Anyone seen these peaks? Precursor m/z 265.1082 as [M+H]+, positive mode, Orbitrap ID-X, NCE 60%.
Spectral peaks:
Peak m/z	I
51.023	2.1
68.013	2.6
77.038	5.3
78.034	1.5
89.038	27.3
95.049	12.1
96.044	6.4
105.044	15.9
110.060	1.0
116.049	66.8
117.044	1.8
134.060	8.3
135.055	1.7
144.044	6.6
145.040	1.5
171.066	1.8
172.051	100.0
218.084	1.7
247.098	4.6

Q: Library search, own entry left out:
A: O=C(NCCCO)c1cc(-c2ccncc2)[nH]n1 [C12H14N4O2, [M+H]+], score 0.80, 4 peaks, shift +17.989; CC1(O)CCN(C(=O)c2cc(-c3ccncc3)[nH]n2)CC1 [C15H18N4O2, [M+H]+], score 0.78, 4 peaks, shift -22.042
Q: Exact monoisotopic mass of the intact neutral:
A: 264.1011
Q: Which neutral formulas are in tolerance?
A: C7H13F5N4O (-0.1 ppm), C15H12N4O (-0.7 ppm), C10H12F4N4 (+4.2 ppm); 10 CHNOPSFCl formulas within 5 ppm
Q: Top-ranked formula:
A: C15H12N4O
Q: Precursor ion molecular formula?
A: C15H13N4O+
Q: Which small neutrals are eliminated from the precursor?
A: H2O (water) to 247.098
Q: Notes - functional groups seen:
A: amide; benzene ring; pyridine; pyrazole
Q: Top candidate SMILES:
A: O=C(Nc1ccccc1)c1cn[nH]c1-c1ccccn1
